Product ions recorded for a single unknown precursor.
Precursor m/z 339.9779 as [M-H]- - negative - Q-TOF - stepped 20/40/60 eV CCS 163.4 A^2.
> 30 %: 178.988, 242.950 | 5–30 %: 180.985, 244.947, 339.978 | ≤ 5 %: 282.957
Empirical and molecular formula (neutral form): C10H7ClF3N3O3S. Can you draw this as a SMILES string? Cc1nc(NS(=O)(=O)c2ccc(Cl)cc2C(F)(F)F)no1. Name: 4-chloro-N-(5-methyl-1,2,4-oxadiazol-3-yl)-2-(trifluoromethyl)benzene-1-sulfonamide.
